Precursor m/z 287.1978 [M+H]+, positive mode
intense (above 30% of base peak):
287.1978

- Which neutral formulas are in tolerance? C15H22N6 (-0.2 ppm), C12H23FN6O (-4.2 ppm), C14H26N2O4 (+4.4 ppm); 4 CHNOPSFCl formulas within 5 ppm
- Elemental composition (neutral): C15H22N6
- Which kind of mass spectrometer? Orbitrap ID-X
- Energy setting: NCE 20
